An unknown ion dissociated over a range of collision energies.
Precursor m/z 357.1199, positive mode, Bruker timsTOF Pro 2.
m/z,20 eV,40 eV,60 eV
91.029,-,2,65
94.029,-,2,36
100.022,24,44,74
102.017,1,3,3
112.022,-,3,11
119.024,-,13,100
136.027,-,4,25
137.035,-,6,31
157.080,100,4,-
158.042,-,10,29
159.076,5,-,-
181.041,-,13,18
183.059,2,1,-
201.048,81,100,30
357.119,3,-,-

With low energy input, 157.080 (C7H13N2S+) is the prominent product ion; with high energy input, 119.024 (C6H3N2O+) is.
By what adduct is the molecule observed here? [M+H]+. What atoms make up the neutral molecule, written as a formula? C15H18F2N4O2S. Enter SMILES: CCN(CCc1nccs1)C(=O)Nc1cccc(OCC(F)F)n1.
